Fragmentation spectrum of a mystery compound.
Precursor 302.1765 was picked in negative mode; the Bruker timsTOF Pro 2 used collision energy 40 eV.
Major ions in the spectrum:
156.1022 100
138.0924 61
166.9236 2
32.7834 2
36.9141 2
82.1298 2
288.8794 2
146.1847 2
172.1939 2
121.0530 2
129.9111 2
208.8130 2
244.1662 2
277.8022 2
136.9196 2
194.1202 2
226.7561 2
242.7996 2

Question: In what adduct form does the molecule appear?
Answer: [M-H]-
Question: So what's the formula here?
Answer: C18H25NO3
Question: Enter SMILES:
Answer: Cc1ccc(CCC(=O)N2CCCCC2CCC(=O)O)cc1
